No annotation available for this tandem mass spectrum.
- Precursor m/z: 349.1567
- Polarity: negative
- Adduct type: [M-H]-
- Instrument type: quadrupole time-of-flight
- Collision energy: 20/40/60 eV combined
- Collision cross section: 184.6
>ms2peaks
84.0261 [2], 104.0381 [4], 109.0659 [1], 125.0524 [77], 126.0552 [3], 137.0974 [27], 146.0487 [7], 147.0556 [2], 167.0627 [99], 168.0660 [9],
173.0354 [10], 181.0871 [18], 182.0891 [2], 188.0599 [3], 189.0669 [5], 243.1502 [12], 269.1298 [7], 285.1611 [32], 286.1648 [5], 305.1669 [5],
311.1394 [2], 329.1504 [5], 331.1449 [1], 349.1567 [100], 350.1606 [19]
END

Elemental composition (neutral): C18H23FN2O4. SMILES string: CC(=O)Nc1ccc(F)c(NC(=O)CC2(CC(=O)O)CCCCC2)c1.
